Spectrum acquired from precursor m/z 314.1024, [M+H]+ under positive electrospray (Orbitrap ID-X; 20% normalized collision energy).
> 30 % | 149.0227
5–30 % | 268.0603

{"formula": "C17H15NO5", "neutral_losses": "C2H6O (ethanol) to 268.0603", "smiles": "c1ccc(C(=O)OCC)c(NC(=O)c2ccc3c(c2)OCO3)c1"}
